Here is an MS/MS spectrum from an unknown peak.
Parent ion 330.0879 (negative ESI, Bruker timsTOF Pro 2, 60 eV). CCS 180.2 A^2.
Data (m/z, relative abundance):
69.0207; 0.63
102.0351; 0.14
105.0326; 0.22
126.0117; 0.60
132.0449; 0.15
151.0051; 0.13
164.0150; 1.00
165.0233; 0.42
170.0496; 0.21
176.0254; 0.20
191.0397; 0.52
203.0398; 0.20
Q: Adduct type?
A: [M-H]-
Q: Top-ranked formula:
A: C14H14ClN7O
Q: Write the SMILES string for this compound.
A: O=C(Cn1cnnn1)Nc1cnn(-c2cccc(Cl)c2)c1CC
